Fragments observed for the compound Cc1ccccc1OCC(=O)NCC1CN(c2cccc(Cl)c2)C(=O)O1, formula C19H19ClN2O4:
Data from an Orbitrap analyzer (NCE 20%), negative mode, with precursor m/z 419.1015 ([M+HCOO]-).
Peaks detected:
mz_values <- c(44.998, 82.029, 107.050, 126.011, 221.048, 329.105)
intensity_values <- c(8, 6, 100, 2, 11, 95)
assignment <- c("CHO2-", "C4H4NO-", "C7H7O-", "C6H5ClN-", "C11H10ClN2O-", "C18H18ClN2O2-")
